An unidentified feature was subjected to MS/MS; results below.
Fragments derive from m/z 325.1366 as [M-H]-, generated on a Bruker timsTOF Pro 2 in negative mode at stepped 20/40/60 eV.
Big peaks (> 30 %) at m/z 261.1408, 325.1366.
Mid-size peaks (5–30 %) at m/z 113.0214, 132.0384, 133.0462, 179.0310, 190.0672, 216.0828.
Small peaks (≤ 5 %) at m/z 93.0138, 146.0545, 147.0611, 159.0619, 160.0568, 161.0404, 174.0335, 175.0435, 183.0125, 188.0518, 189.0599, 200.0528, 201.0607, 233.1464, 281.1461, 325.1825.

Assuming [M-H]-, subtracting the adduct gives 325.1366 + 1.0073 = 326.1439 Da for the neutral.
10 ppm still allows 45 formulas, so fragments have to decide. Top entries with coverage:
C16H20F2N2O3 -1.0 ppm, 98%
C19H19FN2O2 +2.5 ppm, 95%
C9H17F3N8O2 +3.7 ppm, 94%
C11H18N8O4 -3.8 ppm, 94%
C12H16F2N8O +7.2 ppm, 96%
Candidates C16H20F2N2O3 and C12H16F2N8O share identical fragment coverage; final call C16H20F2N2O3 (-1.0 ppm, RDBE 7).
Annotated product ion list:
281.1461 C15H19F2N2O-, loss of carbon dioxide (CO2)
261.1408 C15H18FN2O-, loss of CHFO2
233.1464 C14H18FN2-, loss of C2HFO3
216.0828 C13H11FNO-, loss of C3H8FNO2
190.0672 C11H9FNO-, loss of C5H10FNO2
179.0310 C10H5F2O-, loss of C6H14N2O2
133.0462 C9H6F-, loss of C7H13FN2O3
132.0384 C9H5F-, loss of C7H14FN2O3
113.0214 C6H3F2-, loss of C10H16N2O3
Structure: C(CN(CC(=O)O)C(=O)C1CC1c1cccc(F)c1F)N(C)C (C16H20F2N2O3).
